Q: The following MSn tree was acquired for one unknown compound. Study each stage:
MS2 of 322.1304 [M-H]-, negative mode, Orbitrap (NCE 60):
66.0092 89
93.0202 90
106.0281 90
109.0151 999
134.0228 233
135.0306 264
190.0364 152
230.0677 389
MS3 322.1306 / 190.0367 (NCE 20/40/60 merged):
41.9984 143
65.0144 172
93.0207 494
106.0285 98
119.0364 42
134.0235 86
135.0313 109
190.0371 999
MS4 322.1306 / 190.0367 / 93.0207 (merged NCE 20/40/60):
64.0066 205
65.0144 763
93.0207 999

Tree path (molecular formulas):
C17H16N5O2-, minus C10H12 gives C7H4N5O2-
{"formula": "C17H17N5O2", "smiles": "O=C(c1cc(=O)n2[nH]cnc2n1)N1CCC(Cc2ccccc2)C1"}
